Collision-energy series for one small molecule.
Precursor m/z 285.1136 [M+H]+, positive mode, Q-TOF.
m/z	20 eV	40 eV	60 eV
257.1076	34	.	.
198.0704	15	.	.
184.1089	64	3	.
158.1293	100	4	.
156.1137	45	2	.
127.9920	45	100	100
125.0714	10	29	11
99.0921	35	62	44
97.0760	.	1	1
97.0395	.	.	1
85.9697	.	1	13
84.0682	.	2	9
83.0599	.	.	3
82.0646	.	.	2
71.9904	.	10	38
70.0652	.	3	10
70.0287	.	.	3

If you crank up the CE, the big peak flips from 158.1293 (C7H16N3O+) to 127.9920 (C3H2N3OS+).
What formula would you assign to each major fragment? 184.1089 C8H14N3O2+, 158.1293 C7H16N3O+, 156.1137 C7H14N3O+, 127.9920 C3H2N3OS+, 125.0714 C6H9N2O+, 99.0921 C5H11N2+. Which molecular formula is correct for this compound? C10H16N6O2S. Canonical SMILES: CNC(=O)CN1CCN(C(=O)Nc2cnns2)CC1.
